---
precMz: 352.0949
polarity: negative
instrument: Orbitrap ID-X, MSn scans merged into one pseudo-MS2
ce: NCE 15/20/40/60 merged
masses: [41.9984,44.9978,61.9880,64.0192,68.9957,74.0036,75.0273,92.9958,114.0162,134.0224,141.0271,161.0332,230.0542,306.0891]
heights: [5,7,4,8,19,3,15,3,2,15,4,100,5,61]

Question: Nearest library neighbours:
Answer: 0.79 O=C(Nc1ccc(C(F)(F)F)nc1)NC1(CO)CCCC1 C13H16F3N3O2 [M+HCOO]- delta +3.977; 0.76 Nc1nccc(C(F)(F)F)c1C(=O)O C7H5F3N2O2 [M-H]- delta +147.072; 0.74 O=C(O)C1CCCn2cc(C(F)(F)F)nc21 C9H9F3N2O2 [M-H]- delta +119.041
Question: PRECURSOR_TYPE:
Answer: [M+HCOO]-
Question: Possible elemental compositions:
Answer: C12H16F3N3OS (+0.3 ppm), C14H20ClF2NS (-2.0 ppm), C9H17F4N3O2S (-3.5 ppm), C15H10FN7 (-4.8 ppm); 22 CHNOPSFCl formulas within 5 ppm
Question: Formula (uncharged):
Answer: C12H16F3N3OS
Question: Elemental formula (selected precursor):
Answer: C13H17F3N3O3S-
Question: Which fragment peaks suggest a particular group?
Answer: 41.9984 = cyanate
Question: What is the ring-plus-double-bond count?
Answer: 5
Question: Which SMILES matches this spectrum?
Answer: C(C)(C)SCCNC(=O)Nc1cc(C(F)(F)F)ccn1
